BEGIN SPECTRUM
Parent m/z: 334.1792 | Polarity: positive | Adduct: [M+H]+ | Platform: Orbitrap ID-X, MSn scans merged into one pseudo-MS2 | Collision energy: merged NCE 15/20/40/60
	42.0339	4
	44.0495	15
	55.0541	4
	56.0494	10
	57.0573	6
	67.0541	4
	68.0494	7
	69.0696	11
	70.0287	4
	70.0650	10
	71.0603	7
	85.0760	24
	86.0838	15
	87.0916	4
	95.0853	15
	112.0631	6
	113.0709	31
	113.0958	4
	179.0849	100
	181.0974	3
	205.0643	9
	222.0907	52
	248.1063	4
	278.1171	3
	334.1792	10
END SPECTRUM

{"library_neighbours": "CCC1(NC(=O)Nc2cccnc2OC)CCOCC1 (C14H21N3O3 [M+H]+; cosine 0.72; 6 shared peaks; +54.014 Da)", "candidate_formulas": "C14H27N3O4S (-0.9 ppm), C15H20FN7O (+1.8 ppm), C15H23N7S (-4.9 ppm); 15 CHNOPSFCl formulas within 5 ppm", "formula": "C14H27N3O4S", "smiles": "C1CN(S(=O)(=O)CC)CCN1C(=O)NC1CCOC(C)(C)C1"}
